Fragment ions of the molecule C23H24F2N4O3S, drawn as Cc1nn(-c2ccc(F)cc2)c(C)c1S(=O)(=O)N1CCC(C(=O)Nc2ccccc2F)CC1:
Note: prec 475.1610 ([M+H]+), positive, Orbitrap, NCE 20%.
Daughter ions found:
82.0649   8 (C5H8N+)
191.0979   34 (C11H12FN2+)
205.1138   3 (C12H14FN2+)
253.0446   38
282.0712   5
285.0708   28
336.1179   100 (C16H19FN3O2S+)
364.1126   100 (C17H19FN3O3S+)
475.1610   32 (C23H25F2N4O3S+)
